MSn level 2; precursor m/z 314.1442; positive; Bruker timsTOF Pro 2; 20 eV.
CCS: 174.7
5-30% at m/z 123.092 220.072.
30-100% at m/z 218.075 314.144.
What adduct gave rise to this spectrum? [M+H]+. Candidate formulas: C16H19N5S (+2.6 ppm), C12H19N5O5 (-5.4 ppm), C13H25F2NOS2 (+7.5 ppm); 32 CHNOPSFCl formulas within 10 ppm. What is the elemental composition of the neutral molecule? C16H19N5S. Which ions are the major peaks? 218.075 C11H12N3S+; 123.092 C7H11N2+. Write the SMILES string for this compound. Cc1ccc(-c2nnc(SCCn3nc(C)cc3C)[nH]2)cc1.
